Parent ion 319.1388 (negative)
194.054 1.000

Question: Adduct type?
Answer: [M-H]-
Question: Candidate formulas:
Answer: C16H18F2N4O (+3.8 ppm), C12H23F3O6 (+4.4 ppm), C10H21ClN8O2 (-4.8 ppm); 18 CHNOPSFCl formulas within 5 ppm
Question: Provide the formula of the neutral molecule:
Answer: C16H18F2N4O
Question: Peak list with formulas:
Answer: 194.054 C9H6F2N3-
Question: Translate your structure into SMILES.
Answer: O=C(CCC1CCNC1)Nc1cc(-c2cc(F)cc(F)c2)[nH]n1
Question: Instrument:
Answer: Orbitrap ID-X
Question: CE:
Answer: NCE 45
